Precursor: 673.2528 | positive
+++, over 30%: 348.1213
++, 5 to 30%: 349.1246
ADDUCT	[2M+Na]+
FORMULA	C19H19NO4
FRAGMENTS	348.1213 C19H19NNaO4+
INSTRUMENT	Bruker timsTOF Pro 2
COLLISION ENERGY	20 eV
CCS	234.4
